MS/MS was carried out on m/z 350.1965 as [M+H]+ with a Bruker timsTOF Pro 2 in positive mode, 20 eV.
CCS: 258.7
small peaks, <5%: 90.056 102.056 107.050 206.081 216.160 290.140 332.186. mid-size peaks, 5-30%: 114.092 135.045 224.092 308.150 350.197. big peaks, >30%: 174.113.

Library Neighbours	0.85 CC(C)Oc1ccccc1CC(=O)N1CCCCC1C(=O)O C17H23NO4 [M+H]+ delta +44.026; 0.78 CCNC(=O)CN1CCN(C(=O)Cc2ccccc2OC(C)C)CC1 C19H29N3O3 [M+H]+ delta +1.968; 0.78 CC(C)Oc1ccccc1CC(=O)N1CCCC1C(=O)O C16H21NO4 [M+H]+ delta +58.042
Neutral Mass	349.1889
Formula	C19H27NO5
Groups	carboxylic acid; amide; benzene ring
Smiles	C1COCCC1N(CCC(=O)O)C(=O)Cc1ccccc1OC(C)C
Name	3-[N-(oxan-4-yl)-2-[2-(propan-2-yloxy)phenyl]acetamido]propanoic acid
